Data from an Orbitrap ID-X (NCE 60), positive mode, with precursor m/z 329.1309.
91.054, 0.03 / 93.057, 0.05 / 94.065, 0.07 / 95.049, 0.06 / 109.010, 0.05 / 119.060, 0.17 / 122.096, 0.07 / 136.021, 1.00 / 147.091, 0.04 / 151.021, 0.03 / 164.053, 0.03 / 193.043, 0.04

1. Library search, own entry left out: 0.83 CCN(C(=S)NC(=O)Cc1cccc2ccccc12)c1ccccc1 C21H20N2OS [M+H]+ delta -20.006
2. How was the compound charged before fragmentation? [M+H]+
3. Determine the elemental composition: C18H20N2O2S
4. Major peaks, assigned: 136.021 C7H6NS+, 122.096 C8H12N+, 94.065 C6H8N+
5. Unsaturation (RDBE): 10
6. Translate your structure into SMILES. CCN(C(=S)NC(=O)COc1ccc(C)cc1)c1ccccc1
